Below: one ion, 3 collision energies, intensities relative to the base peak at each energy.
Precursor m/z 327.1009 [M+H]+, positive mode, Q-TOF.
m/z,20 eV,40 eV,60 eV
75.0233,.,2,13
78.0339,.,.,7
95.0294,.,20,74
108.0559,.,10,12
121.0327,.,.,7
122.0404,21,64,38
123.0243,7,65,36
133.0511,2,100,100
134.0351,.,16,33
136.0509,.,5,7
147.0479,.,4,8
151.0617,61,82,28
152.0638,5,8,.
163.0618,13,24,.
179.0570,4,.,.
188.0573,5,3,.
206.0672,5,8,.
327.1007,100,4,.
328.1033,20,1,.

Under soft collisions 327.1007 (C15H12FN6O2+) leads; under hard collisions 133.0511 (C6H5N4+) leads.
formula: C15H11FN6O2
smiles: Cn1ncc2c(=O)n(Cc3noc(-c4ccc(F)cc4)n3)cnc21
